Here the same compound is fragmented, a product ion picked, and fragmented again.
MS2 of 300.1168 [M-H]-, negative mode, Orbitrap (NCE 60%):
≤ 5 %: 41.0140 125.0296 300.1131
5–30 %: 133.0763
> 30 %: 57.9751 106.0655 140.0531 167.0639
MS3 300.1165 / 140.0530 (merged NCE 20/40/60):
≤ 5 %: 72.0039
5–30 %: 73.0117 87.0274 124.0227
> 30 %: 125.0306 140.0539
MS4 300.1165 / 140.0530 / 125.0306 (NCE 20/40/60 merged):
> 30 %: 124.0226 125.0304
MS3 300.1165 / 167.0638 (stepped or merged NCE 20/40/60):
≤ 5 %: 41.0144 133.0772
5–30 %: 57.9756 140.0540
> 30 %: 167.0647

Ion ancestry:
C16H18N3OS-, minus C9H8N2O gives C7H10NS-, minus CH3 gives C6H7NS-
C16H18N3OS-, minus C8H7NO gives C8H11N2S-
FORMULA	C16H19N3OS
SMILES	Cc1ccc(NC(=O)Nc2nc3c(s2)CC(C)CC3)cc1
NAME	1-(4-methylphenyl)-3-(6-methyl-4,5,6,7-tetrahydro-1,3-benzothiazol-2-yl)urea
